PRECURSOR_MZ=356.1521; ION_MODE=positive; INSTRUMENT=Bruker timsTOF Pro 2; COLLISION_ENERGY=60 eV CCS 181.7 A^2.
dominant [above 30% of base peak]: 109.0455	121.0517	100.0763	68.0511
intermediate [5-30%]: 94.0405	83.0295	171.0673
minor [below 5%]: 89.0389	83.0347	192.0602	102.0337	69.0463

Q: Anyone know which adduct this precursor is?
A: [M+H]+
Q: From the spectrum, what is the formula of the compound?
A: C18H18FN5O2
Q: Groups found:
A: amide, methoxy, benzene ring, pyrrolidine, aryl fluoride
Q: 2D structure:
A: COC1CC(c2nnc3cnccn23)N(C(=O)Cc2ccc(F)cc2)C1
Q: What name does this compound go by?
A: 2-(4-fluorophenyl)-1-[(2S,4R)-4-methoxy-2-{[1,2,4]triazolo[4,3-a]pyrazin-3-yl}pyrrolidin-1-yl]ethan-1-one
